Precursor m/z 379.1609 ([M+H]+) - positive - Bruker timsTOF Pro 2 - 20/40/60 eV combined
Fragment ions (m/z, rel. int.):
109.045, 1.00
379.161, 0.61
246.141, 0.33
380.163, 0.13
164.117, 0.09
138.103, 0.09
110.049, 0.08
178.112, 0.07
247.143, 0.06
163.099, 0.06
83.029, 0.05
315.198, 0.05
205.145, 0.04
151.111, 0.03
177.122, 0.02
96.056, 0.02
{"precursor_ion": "C18H24FN4O2S+", "fragments": "164.117 C9H14N3+, 138.103 C7H12N3+, 109.045 C7H6F+", "diagnostic_ions": "109.045 = fluorobenzyl", "formula": "C18H23FN4O2S", "rdbe": "9", "smiles": "O=S(=O)(Cc1ccc(F)cc1)N1CCCC1c1nnc2n1CCCCC2", "name": "1-[(4-fluorophenyl)methanesulfonyl]-2-{5H,6H,7H,8H,9H-[1,2,4]triazolo[4,3-a]azepin-3-yl}pyrrolidine"}
